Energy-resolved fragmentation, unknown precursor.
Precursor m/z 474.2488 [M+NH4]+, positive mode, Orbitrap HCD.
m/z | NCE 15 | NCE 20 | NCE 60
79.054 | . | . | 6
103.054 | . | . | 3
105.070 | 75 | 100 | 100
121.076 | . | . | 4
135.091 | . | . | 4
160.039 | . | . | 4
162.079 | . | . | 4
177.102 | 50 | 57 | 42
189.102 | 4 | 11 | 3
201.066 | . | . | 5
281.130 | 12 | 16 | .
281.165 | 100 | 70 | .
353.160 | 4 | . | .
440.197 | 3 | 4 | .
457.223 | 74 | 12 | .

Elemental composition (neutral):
C27H28N4O3
Write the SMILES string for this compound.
Cc1ccc(CNC(=O)c2cccc(CNC(=O)Nc3ccc4c(c3)CCC(=O)N4C)c2)cc1
